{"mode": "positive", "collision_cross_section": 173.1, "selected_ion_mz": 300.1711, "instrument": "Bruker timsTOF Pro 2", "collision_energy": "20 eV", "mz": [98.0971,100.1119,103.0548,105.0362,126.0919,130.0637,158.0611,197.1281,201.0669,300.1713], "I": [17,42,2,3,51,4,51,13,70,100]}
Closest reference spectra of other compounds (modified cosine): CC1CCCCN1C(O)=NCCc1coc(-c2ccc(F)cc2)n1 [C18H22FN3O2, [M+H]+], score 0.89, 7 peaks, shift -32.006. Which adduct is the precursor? [M+H-H2O]+. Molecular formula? C17H23N3O3. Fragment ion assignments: 201.0669 C11H9N2O2+, 158.0611 C10H8NO+, 126.0919 C7H12NO+. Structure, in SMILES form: c1(-c2nc(CNC(=O)N(CC)CC(C)(C)O)co2)ccccc1.
